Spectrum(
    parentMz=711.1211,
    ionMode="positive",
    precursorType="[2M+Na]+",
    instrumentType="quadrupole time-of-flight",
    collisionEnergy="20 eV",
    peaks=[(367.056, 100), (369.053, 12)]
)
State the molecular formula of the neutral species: C14H17FN2O3S2. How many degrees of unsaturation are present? 7.
